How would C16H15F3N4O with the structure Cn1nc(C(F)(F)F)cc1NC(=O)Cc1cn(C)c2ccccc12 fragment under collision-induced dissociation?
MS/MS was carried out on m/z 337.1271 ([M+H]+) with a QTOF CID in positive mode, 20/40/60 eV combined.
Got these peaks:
143.073 6
144.081 100 C10H10N+
146.053 24 C5H6F2N3+
146.097 7 C10H12N+
166.059 32 C5H7F3N3+
172.032 25 C6H4F2N3O+
192.038 24 C6H5F3N3O+
337.128 23 C16H16F3N4O+
